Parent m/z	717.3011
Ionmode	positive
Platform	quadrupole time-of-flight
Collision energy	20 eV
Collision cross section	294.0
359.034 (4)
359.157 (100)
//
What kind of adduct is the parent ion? [2M+H]+
Enter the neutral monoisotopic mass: 358.1463
What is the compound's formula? C18H22N4O2S
